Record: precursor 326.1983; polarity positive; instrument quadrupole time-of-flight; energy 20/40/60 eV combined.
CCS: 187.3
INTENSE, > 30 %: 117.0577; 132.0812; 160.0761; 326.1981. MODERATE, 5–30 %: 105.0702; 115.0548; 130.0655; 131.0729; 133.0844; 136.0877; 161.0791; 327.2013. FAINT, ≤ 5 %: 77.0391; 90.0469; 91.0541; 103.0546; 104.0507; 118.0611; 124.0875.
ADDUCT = [M+H]+
FORMULA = C18H23N5O
SMILES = Cc1nc(C2CC2)ccc1C(=O)N(C)Cc1nnc(C2CC2)n1C
